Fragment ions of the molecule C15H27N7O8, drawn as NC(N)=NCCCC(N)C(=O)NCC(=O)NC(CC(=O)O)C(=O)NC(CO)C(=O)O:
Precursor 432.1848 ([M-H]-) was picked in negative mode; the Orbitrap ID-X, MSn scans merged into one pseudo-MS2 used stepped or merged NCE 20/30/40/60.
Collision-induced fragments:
mz,intensity
432.184,11
414.173,43
368.163,100
327.141,7
229.141,42
211.131,10
187.120,62
184.025,25
140.035,8
110.025,6
96.045,37
96.009,14
73.041,10
69.034,8
41.998,19
